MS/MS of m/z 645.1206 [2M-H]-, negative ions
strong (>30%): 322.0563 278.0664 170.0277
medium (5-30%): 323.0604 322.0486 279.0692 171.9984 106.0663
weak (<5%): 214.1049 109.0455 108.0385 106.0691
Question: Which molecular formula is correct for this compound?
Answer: C15H14FNO4S
Question: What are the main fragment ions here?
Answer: 170.0277 C7H8NO2S-; 109.0455 C7H6F-; 108.0385 C7H5F-; 106.0663 C7H8N-
Question: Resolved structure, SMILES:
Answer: Cc1cc(F)c(S(=O)(=O)N(C)c2ccccc2)cc1C(=O)O
Question: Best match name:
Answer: 4-fluoro-2-methyl-5-[methyl(phenyl)sulfamoyl]benzoic acid
Question: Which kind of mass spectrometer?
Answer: Bruker timsTOF Pro 2
Question: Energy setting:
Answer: 40 eV
Question: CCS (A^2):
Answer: 228.8
